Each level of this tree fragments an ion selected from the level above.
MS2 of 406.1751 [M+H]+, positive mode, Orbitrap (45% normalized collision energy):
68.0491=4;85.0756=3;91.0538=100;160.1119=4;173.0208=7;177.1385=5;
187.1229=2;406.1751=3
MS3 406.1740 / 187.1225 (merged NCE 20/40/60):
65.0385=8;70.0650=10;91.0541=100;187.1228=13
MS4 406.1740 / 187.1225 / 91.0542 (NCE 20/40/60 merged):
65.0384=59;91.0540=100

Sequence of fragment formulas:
C21H23F3N3O2+, minus C9H8F3NO2 gives C12H15N2+, minus C5H8N2 gives C7H7+
1. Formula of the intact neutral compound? C21H22F3N3O2
2. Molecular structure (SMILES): O=C(CNC(=O)c1cccc(C(F)(F)F)c1)NC1CCN(Cc2ccccc2)C1
